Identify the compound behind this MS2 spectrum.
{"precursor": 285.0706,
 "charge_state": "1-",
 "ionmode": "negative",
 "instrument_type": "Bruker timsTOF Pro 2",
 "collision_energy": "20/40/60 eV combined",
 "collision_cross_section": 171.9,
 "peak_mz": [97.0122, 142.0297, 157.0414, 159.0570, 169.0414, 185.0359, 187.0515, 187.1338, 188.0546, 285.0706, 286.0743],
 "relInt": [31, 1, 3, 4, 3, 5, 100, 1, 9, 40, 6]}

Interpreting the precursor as [M-H]- gives M = 285.0706 + 1.0073, i.e. 286.0779 Da.
Mass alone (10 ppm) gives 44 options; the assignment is C15H14N2O2S, error +1.0 ppm, RDBE 10.
What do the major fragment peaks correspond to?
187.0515 C10H7N2O2-, loss of C5H6S
159.0570 C9H7N2O-, loss of C6H6OS
97.0122 C5H5S-, loss of C10H8N2O2
Proposed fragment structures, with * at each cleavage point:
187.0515 *C(=O)Nc1ccc2c(c1)CCC(=O)N2
159.0570 *Nc1ccc2c(c1)CCC(=O)N2
97.0122 *c1ccc(C)s1
The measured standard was 5-methyl-N-(2-oxo-1,2,3,4-tetrahydroquinolin-6-yl)thiophene-2-carboxamide (C15H14N2O2S), SMILES N(C(=O)c1ccc(C)s1)c1ccc2c(c1)CCC(=O)N2.
